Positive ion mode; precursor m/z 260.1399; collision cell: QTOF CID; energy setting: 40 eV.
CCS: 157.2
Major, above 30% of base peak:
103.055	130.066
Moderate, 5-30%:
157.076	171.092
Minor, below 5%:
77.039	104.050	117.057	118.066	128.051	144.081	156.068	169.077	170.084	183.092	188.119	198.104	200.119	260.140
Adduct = [M+H]+
Neutral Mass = 259.1321
Candidate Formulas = C14H17N3O2 (+2.1 ppm), C11H18FN3O3 (-2.3 ppm), C11H21ClF3N (+4.5 ppm), C13H22ClNO2 (-5.0 ppm); 12 CHNOPSFCl formulas within 10 ppm
Formula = C14H17N3O2
Fragments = 171.092 C11H11N2+; 157.076 C10H9N2+; 130.066 C9H8N+; 77.039 C6H5+
Diagnostic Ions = 77.039 = phenyl
Groups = amide, methoxy, benzene ring, imidazole
Name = 2-methoxy-N-{[2-(2-methyl-1H-imidazol-1-yl)phenyl]methyl}acetamide
Smiles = COCC(=O)NCc1ccccc1-n1ccnc1C
